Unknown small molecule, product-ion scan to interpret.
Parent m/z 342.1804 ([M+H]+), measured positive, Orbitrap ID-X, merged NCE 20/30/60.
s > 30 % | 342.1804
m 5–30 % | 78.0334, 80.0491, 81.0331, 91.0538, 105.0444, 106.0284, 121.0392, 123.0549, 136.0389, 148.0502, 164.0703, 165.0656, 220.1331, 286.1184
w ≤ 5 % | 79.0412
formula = C19H23N3O3
groups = amide; benzene ring; pyridine
smiles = CCCCOc1ccc(C=NNC(=O)c2cccnc2)cc1OCC
